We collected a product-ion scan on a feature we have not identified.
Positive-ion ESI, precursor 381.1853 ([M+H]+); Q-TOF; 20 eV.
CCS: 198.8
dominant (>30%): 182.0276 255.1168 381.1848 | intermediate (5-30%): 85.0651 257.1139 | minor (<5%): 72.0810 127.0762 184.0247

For [M+H]+ the neutral molecule weighs 381.1853 - 1.0073 = 380.1780.
78 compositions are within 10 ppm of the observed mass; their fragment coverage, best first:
C18H26FN4O2P +0.7 ppm, 98%
C17H22F2N6O2 +2.1 ppm, 98%
C19H28N2O4S +2.7 ppm, 98%
C11H24N8O7 +3.2 ppm, 98%
Fragment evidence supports C19H28N2O4S and C11H24N8O7 equally; accepted formula C19H28N2O4S at +2.7 ppm with RDBE 7.
Taking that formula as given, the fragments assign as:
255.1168 C12H19N2O2S+, loss of C7H10O2
182.0276 C8H8NO2S+, loss of C11H21NO2
127.0762 C7H11O2+, loss of C12H18N2O2S
85.0651 C5H9O+, loss of C14H20N2O3S
Parts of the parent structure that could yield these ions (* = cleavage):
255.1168 *N1CCc2cc(S(=O)(=O)N(CC)CC)ccc21
182.0276 *N1CCc2cc(S(*)(=O)=O)ccc21
127.0762 *C(=O)CC1CCCCO1
85.0651 *C1CCCCO1
Final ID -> S(=O)(=O)(c1ccc2c(c1)CCN2C(=O)CC1CCCCO1)N(CC)CC | C19H28N2O4S
